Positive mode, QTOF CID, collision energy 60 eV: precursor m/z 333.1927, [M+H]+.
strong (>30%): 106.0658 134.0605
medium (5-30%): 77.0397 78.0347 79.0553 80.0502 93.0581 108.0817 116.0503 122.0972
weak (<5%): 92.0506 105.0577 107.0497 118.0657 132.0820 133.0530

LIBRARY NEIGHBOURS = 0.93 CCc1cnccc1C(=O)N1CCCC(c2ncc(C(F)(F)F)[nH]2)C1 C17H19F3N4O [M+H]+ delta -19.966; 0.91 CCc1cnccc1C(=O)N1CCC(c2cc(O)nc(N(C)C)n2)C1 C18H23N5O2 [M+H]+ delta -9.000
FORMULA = C17H24N4O3
PRECURSOR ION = C17H25N4O3+
SMILES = CCc1cnccc1C(=O)N1CCC2C(C1)NC(=O)N2CCOC
NAME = (3aR,7aS)-5-(3-ethylpyridine-4-carbonyl)-1-(2-methoxyethyl)-octahydro-1H-imidazo[4,5-c]pyridin-2-one
